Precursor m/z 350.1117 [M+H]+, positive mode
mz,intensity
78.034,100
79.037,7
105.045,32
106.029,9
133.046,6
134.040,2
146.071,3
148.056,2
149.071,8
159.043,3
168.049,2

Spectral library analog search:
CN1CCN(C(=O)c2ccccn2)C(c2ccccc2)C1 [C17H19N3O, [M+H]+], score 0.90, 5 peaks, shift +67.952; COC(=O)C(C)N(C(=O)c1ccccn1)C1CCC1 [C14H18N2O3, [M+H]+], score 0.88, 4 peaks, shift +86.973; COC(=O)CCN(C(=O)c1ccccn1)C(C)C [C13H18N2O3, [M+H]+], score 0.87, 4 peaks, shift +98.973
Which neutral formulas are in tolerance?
C17H14F3N3O2 (+1.8 ppm), C8H21Cl2N7O4 (+3.5 ppm), C9H18F3N5O4S (+3.6 ppm), C11H17ClFN7O3 (-6.1 ppm); 88 CHNOPSFCl formulas within 10 ppm
Formula:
C17H14F3N3O2
Compound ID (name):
4-(pyridine-2-carbonyl)-3-[2-(trifluoromethyl)phenyl]piperazin-2-one
Assigned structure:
O=C1NCCN(C(=O)c2ccccn2)C1c1ccccc1C(F)(F)F
Which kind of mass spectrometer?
Bruker timsTOF Pro 2
CE:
60 eV
Collision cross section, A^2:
169.8
